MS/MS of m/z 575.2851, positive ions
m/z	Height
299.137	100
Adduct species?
[2M+Na]+
What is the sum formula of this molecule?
C15H20N2O3
MS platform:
Bruker timsTOF Pro 2
Energy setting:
20 eV
Collision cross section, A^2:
244.7
